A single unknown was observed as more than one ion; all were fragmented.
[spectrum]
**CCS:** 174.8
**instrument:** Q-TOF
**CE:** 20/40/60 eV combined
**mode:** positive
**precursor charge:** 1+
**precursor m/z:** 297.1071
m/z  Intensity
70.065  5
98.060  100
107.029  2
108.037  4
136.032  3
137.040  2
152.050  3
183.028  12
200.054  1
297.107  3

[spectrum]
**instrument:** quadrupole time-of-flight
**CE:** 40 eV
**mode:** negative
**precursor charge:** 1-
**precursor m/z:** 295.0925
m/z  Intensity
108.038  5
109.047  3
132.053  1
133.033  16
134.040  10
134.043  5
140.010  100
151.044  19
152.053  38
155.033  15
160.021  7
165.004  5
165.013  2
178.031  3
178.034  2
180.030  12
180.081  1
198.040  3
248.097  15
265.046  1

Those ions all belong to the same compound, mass 296.0998 from 297.1071 as [M+H]+; 296.0998 from 295.0925 as [M-H]-.
{"formula": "C14H17FN2O2S", "fragments": "from the [M-H]- precursor, 248.097 C13H13FN2O2-, 155.033 C8H8FS-, 152.053 C8H7FNO-, 151.044 C8H6FNO-, 140.010 C7H5FS-", "smiles": "CSCc1cc(C(=O)NC2CC(=O)N(C)C2)ccc1F"}
